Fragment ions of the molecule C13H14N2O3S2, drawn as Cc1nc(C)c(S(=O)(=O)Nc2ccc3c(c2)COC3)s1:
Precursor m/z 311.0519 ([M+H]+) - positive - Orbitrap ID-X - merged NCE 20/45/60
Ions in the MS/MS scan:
311.0518 100 C13H15N2O3S2+
113.0290 63 C5H7NS+
114.0368 43 C5H8NS+
134.0597 39 C8H8NO+
72.0025 31
42.0337 19
106.0648 18 C7H8N+
107.0726 17 C7H9N+
